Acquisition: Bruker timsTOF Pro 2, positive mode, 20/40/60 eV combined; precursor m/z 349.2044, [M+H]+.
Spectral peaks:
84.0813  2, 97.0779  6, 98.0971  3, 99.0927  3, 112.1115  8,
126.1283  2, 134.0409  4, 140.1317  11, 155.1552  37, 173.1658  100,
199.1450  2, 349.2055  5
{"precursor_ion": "C18H26FN4O2+", "formula": "C18H25FN4O2", "rdbe": "8", "smiles": "CC1CN(CC(C)(C)O)CCN1C(=O)NCc1cc(C#N)ccc1F"}
